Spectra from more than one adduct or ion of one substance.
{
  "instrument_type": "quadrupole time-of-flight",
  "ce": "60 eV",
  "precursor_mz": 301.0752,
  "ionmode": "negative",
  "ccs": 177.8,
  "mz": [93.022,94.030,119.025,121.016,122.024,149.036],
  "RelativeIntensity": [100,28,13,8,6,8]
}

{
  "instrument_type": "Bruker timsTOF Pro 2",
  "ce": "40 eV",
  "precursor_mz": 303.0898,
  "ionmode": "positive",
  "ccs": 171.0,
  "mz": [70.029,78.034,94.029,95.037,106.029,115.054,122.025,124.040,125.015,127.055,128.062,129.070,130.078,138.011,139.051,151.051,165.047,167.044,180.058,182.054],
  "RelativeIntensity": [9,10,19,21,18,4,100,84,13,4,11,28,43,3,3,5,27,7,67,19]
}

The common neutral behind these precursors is 302.0825 from 301.0752 as [M-H]-; 302.0825 from 303.0898 as [M+H]+.
- Empirical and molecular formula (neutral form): C16H15ClN2O2
- Annotate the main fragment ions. from the [M-H]- precursor, 149.036 C7H5N2O2-; 122.024 C6H4NO2-; 119.025 C6H3N2O-; 94.030 C5H4NO-
- Candidate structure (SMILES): O=C(c1ccc(O)nc1)N1CCCC1c1ccc(Cl)cc1
